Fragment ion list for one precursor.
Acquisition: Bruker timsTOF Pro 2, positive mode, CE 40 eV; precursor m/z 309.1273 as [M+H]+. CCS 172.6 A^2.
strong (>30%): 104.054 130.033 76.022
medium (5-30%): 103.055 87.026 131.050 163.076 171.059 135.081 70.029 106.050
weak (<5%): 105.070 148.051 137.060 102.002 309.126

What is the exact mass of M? 308.1195
Which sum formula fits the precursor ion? C15H21N2O3S+
What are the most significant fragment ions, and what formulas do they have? 130.033 C5H8NOS+; 104.054 C4H10NS+; 76.022 C2H6NS+
Fragment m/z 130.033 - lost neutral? C10H13NO2
Based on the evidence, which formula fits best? C15H20N2O3S
Number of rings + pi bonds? 7
Write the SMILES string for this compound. COc1cccc2c1OCC(NC(=O)N1CCSCC1)C2
